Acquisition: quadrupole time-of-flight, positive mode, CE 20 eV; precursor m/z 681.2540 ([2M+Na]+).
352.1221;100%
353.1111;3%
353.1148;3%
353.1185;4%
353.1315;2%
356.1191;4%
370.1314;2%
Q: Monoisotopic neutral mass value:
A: 329.1310
Q: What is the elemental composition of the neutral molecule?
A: C16H19N5OS
